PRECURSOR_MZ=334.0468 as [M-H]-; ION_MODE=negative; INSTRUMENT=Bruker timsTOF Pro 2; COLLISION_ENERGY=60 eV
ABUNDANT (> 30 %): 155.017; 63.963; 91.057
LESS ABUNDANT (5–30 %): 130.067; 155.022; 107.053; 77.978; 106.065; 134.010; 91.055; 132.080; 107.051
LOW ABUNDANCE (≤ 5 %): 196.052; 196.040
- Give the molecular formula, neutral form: C12H12F3N3O3S
- What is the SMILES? Cc1ccc(S(=O)(=O)NC(C)c2nc(C(F)(F)F)no2)cc1
